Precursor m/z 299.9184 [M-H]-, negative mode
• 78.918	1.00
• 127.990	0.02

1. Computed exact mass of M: 300.9254
2. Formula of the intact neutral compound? C9H5BrClN3O2
3. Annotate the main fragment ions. 78.918 Br-
4. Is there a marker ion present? 78.918 = bromide
5. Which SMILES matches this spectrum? O=C(O)c1cc(Br)nn1-c1ncccc1Cl
6. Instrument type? Orbitrap ID-X
7. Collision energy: NCE 60%
